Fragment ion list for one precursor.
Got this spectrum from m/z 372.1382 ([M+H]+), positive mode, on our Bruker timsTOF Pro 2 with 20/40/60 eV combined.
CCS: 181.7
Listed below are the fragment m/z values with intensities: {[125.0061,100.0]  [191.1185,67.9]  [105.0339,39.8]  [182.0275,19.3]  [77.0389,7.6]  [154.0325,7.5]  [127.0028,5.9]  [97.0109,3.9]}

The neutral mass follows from [M+H]+ as 372.1382 - 1.0073 = 371.1309 Da.
Accurate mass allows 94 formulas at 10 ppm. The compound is C19H21N3O3S (+1.5 ppm, 11 rings plus double bonds).
Candidate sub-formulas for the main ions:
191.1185 C11H15N2O+, loss of C8H7NO2S
182.0275 C8H8NO2S+, loss of C11H14N2O
154.0325 C7H8NOS+, loss of C12H14N2O2
125.0061 C6H5OS+, loss of C13H17N3O2
105.0339 C7H5O+, loss of C12H17N3O2S; benzoyl
97.0109 C5H5S+, loss of C14H17N3O3
77.0389 C6H5+, loss of C13H17N3O3S; phenyl
Matched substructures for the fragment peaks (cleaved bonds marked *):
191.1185 *N1CCN(C(=O)c2ccccc2)CC1
182.0275 *C(=O)CNC(=O)c1ccc(C)s1
154.0325 *CNC(=O)c1ccc(C)s1
125.0061 *C(=O)c1ccc(C)s1
It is N-[2-(4-benzoylpiperazin-1-yl)-2-oxoethyl]-5-methylthiophene-2-carboxamide, C19H21N3O3S; SMILES string Cc1ccc(C(=O)NCC(=O)N2CCN(C(=O)c3ccccc3)CC2)s1.
